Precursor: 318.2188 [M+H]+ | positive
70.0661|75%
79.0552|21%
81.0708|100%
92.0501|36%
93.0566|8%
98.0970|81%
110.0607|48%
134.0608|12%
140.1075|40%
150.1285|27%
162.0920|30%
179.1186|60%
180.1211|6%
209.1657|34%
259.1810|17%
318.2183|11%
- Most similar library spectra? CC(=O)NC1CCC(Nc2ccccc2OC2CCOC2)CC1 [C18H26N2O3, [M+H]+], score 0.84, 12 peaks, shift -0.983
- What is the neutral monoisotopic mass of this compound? 317.2103
- Formula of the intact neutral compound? C18H27N3O2
- Translate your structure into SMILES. CC(=O)NC1CCC(NC2CCCOC2c2ccncc2)CC1
- Instrument: Bruker timsTOF Pro 2
- CE: 40 eV
